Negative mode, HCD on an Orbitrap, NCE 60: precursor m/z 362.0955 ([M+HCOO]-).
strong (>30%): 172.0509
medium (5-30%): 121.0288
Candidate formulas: C16H13F2N3O2 (-0.9 ppm), C7H15F3N7O2P (-1.3 ppm), C11H14ClF2N7 (+1.8 ppm); 31 CHNOPSFCl formulas within 5 ppm
Empirical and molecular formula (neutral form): C16H13F2N3O2
Precursor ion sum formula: C17H14F2N3O4-
Product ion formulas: 172.0509 C9H6N3O-; 121.0288 C7H5O2-
Structure, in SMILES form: Cc1[nH]nc2cc(NC(=O)c3cccc(OC(F)F)c3)ccc12
